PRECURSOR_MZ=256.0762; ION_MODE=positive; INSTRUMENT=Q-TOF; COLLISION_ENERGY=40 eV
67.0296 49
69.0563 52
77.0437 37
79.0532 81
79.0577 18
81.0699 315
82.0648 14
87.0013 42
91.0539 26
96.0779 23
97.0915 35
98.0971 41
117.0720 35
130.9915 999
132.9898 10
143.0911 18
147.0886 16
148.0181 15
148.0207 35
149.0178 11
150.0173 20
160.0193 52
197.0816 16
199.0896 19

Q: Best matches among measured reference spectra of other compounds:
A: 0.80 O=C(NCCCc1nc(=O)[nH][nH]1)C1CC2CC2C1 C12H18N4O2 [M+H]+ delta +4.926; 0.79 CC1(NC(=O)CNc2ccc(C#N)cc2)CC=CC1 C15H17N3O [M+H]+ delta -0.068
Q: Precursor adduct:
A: [M+H-H2O]+
Q: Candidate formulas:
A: C11H11N7S (-0.6 ppm), C8H20NO5PS (-1.8 ppm), C8H9F2N7O2 (+3.3 ppm), C10H15N3O4S (+4.3 ppm), C12H16ClNO4 (+9.9 ppm); 32 CHNOPSFCl formulas within 10 ppm
Q: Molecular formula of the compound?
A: C10H15N3O4S
Q: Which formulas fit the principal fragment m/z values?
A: 160.0193 C4H6N3O2S+; 130.9915 C3H3N2O2S+; 98.0971 C6H12N+; 87.0013 C2H3N2S+; 81.0699 C6H9+; 79.0532 C6H7+; 69.0563 C4H7N+; 67.0296 C3H3N2+
Q: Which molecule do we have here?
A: 1-[(1H-imidazole-4-sulfonamido)methyl]cyclopentane-1-carboxylic acid
Q: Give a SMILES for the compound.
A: O=C(O)C1(CNS(=O)(=O)c2c[nH]cn2)CCCC1
